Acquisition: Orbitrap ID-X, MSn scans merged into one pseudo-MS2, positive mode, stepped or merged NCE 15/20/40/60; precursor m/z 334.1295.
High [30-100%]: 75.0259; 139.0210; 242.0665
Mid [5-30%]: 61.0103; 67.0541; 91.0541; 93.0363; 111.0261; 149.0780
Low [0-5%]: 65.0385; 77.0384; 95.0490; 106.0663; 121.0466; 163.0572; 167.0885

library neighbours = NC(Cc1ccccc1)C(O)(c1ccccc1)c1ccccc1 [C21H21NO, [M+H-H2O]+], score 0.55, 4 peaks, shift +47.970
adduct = [M+H]+
formula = C17H23NO2SSi
precursor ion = C17H24NO2SSi+
fragments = 242.0665 C10H16NO2SSi+; 149.0780 C9H13Si+; 91.0541 C7H7+; 77.0384 C6H5+
diagnostic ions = 91.0541 = benzyl/tropylium; 77.0384 = phenyl
groups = sulfonamide, benzene ring
smiles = Cc1ccc(S(=O)(=O)NC[Si](C)(C)Cc2ccccc2)cc1
